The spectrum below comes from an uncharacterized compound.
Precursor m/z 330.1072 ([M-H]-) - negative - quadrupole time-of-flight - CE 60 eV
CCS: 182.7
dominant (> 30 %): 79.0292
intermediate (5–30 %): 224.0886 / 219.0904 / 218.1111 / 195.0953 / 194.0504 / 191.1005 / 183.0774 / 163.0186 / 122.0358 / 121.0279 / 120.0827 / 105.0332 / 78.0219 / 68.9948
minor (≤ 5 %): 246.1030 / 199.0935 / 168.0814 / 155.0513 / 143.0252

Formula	C14H16F3N3O3
Groups	carboxylic acid; amide; trifluoromethyl
Smiles	O=C(O)c1cnc(C(=O)NC(C2CCCCC2)C(F)(F)F)cn1
